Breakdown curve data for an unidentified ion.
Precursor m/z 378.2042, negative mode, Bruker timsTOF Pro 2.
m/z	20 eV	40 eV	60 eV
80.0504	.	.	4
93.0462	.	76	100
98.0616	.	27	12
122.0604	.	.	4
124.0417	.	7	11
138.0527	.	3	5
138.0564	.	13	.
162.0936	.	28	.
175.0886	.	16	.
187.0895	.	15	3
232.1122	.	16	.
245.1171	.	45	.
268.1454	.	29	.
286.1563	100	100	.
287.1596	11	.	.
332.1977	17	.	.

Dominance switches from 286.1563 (C16H20N3O2-) to 93.0462 (C5H5N2-) across the collision energy range.
adduct	[M+HCOO]-
fragments	332.1977 C18H26N3O3-, 286.1563 C16H20N3O2-, 268.1454 C16H18N3O-, 187.0895 C11H11N2O-, 175.0886 C10H11N2O-, 162.0936 C10H12NO-, 138.0564 C7H8NO2-, 124.0417 C6H6NO2-
formula	C18H27N3O3
name	(3S,4S)-N-[(3-ethoxy-1-hydroxycyclobutyl)methyl]-4-methyl-1-(pyridin-2-yl)pyrrolidine-3-carboxamide
smiles	N(CC1(O)CC(OCC)C1)C(=O)C1CN(c2ccccn2)CC1C
